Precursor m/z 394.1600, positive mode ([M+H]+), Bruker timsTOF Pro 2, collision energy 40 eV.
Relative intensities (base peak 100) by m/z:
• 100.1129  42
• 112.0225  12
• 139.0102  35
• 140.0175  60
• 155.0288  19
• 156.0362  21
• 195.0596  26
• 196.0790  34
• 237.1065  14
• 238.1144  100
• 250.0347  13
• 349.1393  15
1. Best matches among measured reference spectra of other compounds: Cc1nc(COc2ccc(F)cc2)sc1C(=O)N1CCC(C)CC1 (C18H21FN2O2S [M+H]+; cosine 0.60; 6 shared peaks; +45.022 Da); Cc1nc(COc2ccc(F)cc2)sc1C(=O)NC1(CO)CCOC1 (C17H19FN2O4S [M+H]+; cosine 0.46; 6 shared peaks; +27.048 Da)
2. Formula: C19H24FN3O3S
3. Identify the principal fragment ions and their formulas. 349.1393 C18H22FN2O2S+; 250.0347 C12H9FNO2S+; 100.1129 C6H14N+
4. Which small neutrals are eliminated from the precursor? CH3NO (formamide (or NH3 + CO)) to 349.1393
5. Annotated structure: CCC(NC(=O)c1sc(COc2ccc(F)cc2)nc1C)(C(N)=O)C(C)C
